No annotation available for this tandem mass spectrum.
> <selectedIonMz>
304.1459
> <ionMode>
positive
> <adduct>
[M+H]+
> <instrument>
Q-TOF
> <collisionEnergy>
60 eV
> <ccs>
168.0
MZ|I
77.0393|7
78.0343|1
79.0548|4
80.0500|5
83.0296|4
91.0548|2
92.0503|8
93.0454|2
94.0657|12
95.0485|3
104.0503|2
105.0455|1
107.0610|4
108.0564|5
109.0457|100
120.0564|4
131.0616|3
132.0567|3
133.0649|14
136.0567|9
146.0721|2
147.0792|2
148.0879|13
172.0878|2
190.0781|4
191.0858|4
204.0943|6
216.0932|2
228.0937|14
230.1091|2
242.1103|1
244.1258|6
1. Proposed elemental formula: C16H18FN3O2
2. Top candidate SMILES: COC(=O)C1CCc2nnc(Cc3ccccc3F)n2CC1
3. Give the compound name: methyl 3-[(2-fluorophenyl)methyl]-5H,6H,7H,8H,9H-[1,2,4]triazolo[4,3-a]azepine-7-carboxylate
